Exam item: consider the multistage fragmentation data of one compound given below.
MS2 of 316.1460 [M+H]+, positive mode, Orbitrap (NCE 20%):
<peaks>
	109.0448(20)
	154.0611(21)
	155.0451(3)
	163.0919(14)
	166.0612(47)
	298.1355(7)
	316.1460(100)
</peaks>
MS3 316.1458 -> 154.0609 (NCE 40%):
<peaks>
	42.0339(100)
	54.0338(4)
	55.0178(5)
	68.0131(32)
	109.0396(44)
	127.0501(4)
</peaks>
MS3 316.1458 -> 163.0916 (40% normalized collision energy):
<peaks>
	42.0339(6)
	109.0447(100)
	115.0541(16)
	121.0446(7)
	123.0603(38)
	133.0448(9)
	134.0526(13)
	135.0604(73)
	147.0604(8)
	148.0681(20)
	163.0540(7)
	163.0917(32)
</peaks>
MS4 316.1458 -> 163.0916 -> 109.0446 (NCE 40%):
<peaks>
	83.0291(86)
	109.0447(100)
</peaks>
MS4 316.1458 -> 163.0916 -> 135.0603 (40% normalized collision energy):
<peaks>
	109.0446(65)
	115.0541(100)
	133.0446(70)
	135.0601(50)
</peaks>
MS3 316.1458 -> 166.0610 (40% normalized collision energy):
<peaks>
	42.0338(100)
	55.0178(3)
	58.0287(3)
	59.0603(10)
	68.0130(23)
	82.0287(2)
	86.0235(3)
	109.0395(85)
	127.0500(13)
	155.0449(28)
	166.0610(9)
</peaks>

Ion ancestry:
C17H19FN3O2+ -(C11H11F)-> C6H8N3O2+
C17H19FN3O2+ -(C6H7N3O2)-> C11H12F+ -(C4H6)-> C7H6F+
C17H19FN3O2+ -(C6H7N3O2)-> C11H12F+ -(C2H4)-> C9H8F+
C17H19FN3O2+ -(C10H11F)-> C7H8N3O2+
Formula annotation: C17H18FN3O2. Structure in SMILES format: COc1cc(C(=O)N2CCCC2Cc2ccc(F)cc2)ncn1.
